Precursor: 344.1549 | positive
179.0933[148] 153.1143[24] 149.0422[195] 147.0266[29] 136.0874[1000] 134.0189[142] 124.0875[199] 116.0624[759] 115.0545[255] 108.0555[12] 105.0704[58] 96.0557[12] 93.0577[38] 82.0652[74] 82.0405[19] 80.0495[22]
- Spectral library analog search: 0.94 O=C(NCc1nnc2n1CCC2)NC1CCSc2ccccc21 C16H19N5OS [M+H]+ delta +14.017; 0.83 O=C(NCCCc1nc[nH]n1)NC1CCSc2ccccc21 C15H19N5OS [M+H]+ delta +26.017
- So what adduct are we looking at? [M+H]+
- Mass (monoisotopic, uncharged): 343.1467
- Candidate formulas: C17H21N5OS (+2.7 ppm), C13H26FNO6S (+3.3 ppm), C19H22ClN3O (+7.2 ppm), C11H26ClN5O3S (+9.1 ppm); 50 CHNOPSFCl formulas within 10 ppm
- Empirical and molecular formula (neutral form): C17H21N5OS
- Compound: 1-(3,4-dihydro-2H-1-benzothiopyran-4-yl)-3-({5H,6H,7H,8H-[1,2,4]triazolo[4,3-a]pyridin-3-yl}methyl)urea
- Structural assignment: n12c(nnc1CNC(=O)NC1CCSc3ccccc31)CCCC2
- Instrument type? Bruker timsTOF Pro 2
- Energy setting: 60 eV
- CCS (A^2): 182.3
